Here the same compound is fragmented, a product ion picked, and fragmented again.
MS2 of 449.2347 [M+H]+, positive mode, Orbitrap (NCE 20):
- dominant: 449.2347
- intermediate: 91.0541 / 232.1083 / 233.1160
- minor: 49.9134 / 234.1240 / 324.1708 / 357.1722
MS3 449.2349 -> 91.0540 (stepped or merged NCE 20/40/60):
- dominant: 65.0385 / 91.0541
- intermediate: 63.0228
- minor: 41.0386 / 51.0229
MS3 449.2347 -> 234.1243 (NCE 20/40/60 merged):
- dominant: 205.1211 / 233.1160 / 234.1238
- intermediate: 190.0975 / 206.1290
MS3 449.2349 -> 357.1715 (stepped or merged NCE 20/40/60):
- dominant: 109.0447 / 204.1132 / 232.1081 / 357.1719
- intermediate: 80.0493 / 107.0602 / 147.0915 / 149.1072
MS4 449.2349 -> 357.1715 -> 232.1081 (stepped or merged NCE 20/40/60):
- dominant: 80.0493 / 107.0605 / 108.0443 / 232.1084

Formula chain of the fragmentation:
C26H30FN4O2+ -(C19H23FN4O2)-> C7H7+
C26H30FN4O2+ -(C14H14FN)-> C12H16N3O2+
C26H30FN4O2+ -(C4H9FO)-> C22H21N4O+
Q: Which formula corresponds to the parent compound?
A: C26H29FN4O2
Q: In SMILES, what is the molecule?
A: CC(C)c1nc2c(c(=O)n1CC(=O)NCc1ccc(F)cc1)CCN(Cc1ccccc1)C2
